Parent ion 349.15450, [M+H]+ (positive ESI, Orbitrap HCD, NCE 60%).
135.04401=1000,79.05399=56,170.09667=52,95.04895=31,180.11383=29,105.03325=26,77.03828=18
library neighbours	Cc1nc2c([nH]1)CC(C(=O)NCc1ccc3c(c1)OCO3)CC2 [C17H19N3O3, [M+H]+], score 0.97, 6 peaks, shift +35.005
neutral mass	348.1474
candidate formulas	C21H20N2O3 (-0.5 ppm), C10H25FN4O6S (-1.9 ppm), C15H21N6O2P (+2.5 ppm); 31 CHNOPSFCl formulas within 5 ppm
formula	C21H20N2O3
precursor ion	C21H21N2O3+
fragments	170.09667 C12H12N+, 135.04401 C8H7O2+, 95.04895 C6H7O+, 79.05399 C6H7+
groups	amide; benzene ring
smiles	c1ccc(CC(=O)NCc2ccc3c(c2)OCO3)n1-c1ccc(C)cc1
name	N-[(2H-1,3-BENZODIOXOL-5-YL)METHYL]-2-[1-(4-METHYLPHENYL)-1H-PYRROL-2-YL]ACETAMIDE
